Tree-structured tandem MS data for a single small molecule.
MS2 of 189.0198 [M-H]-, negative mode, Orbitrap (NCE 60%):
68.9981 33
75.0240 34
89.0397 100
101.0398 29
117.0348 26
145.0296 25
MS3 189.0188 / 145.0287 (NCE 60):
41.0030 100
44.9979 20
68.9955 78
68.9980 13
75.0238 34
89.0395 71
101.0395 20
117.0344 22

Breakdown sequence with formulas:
C10H5O4-, minus CO2 gives C9H5O2-
Q: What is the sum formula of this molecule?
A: C10H6O4
Q: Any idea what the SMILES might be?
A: O=C(O)c1ccc2c(=O)ccoc2c1
